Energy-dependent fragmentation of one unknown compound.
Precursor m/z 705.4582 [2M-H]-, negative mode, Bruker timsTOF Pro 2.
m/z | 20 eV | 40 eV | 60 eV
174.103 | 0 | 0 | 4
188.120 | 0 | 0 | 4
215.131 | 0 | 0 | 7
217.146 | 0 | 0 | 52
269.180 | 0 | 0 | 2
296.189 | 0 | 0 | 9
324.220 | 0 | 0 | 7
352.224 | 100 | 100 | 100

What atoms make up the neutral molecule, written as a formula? C19H27N7
Annotation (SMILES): c1c(CN2CC(c3nc(C4CC4)n[nH]3)C(C3CC3)C2)nnn1C1CCC1
